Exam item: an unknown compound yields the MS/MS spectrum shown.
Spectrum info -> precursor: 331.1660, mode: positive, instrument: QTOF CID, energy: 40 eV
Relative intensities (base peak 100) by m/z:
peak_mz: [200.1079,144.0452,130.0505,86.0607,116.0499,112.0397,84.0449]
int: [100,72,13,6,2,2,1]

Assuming [M+H]+, subtracting the adduct gives 331.1660 - 1.0073 = 330.1587 Da for the neutral.
Against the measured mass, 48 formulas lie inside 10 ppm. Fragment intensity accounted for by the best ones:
C18H22N2O4 +2.3 ppm, 100%
C16H19FN6O -5.2 ppm, 100%
C11H19FN8O3 +7.0 ppm, 100%
Equal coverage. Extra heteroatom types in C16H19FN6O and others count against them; C18H22N2O4 stands (+2.3 ppm, RDBE 9).
Candidate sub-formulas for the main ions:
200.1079 C13H14NO+, loss of C5H9NO3
144.0452 C9H6NO+, loss of C9H17NO3
130.0505 C5H8NO3+, loss of C13H15NO
86.0607 C4H8NO+, loss of C14H15NO3
Cleavage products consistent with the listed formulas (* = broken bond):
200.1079 *C(=O)c1cn(CC(C)C)c2ccccc12
144.0452 *C(=O)c1cn(*)c2ccccc12
130.0505 *N1CCOC(C(=O)O)C1
86.0607 *C1CN(*)CCO1
These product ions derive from CC(C)Cn1cc(C(=O)N2CCOC(C(=O)O)C2)c2ccccc21, molecular formula C18H22N2O4.
Remember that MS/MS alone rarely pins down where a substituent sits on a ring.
